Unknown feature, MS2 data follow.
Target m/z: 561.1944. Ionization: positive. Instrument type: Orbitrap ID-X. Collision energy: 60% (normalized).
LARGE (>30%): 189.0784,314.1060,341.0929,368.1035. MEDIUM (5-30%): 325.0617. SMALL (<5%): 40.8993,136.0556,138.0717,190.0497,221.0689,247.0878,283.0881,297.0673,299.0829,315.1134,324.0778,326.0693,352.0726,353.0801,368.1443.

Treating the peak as [M+H]+ leaves a neutral of 561.1944 - 1.0073 = 560.1871 Da.
Accurate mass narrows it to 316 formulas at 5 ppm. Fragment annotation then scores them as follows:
C30H26F2N4O5 0.0 ppm, 99%
C27H29N8O2PS -0.1 ppm, 99%
C27H31Cl2FN6O2 +0.3 ppm, 99%
Fragment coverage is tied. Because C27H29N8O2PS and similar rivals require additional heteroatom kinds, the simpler C30H26F2N4O5 is chosen (0.0 ppm; RDBE 19).
Fragment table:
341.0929 C18H14FN2O4+, loss of C12H13FN2O
325.0617 C17H10FN2O4+, loss of C13H17FN2O
315.1134 C17H16FN2O3+, loss of C13H11FN2O2
314.1060 C17H15FN2O3+, loss of C13H12FN2O2
247.0878 C13H12FN2O2+, loss of C17H15FN2O3
These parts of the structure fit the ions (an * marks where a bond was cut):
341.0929 *C(=O)Nc1ccc(Oc2ccnc3cc(OC)c(OC)cc23)c(F)c1
315.1134 *Nc1ccc(Oc2ccnc3cc(OC)c(OC)cc23)c(F)c1
314.1060 *Nc1ccc(Oc2ccnc3cc(OC)c(OC)cc23)c(F)c1
247.0878 *C(=O)c1nn(-c2ccc(F)cc2C)cc1OCC
To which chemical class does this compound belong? Benzenoids > Benzene and substituted derivatives > Anilides
Best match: CCOc1cn(-c2ccc(F)cc2C)nc1C(=O)Nc1ccc(Oc2ccnc3cc(OC)c(OC)cc23)c(F)c1 [C30H26F2N4O5]
Positional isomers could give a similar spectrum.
